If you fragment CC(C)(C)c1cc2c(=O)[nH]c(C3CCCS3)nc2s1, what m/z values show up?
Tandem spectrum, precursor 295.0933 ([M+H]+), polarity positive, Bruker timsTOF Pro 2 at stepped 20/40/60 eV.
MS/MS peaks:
BIG PEAKS (> 30 %): m/z 295.095 [C14H19N2OS2+]
MID-SIZE PEAKS (5–30 %): m/z 246.082 [C13H14N2OS+]	261.106 [C14H17N2OS+]	245.075 [C13H13N2OS+]	231.059 [C12H11N2OS+]	166.033	233.075 [C12H13N2OS+]	87.027 [C4H7S+]
SMALL PEAKS (≤ 5 %): m/z 205.044 [C10H9N2OS+]	207.059 [C10H11N2OS+]
